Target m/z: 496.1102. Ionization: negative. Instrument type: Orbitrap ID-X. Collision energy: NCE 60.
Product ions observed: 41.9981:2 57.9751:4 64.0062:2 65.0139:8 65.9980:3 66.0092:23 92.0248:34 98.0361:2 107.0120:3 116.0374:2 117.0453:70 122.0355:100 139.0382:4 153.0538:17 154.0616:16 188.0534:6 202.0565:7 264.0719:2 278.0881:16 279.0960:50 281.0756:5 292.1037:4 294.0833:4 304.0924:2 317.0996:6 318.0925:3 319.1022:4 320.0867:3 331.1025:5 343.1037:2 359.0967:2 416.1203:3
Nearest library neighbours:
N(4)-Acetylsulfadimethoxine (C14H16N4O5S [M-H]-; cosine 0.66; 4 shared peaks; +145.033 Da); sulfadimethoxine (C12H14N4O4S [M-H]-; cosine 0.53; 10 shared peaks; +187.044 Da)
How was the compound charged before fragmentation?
[M-H]-
What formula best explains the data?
C23H23N5O4S2
Peak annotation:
279.0960 C17H15N2S-, 122.0355 C5H4N3O-, 92.0248 C4H2N3-
Assigned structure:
CCc1ccc(-c2csc(Nc3ccc(S(=O)(=O)Nc4cc(OC)nc(OC)n4)cc3)n2)cc1
Structure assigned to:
N-(2,6-dimethoxypyrimidin-4-yl)-4-{[4-(4-ethylphenyl)-1,3-thiazol-2-yl]amino}benzenesulfonamide
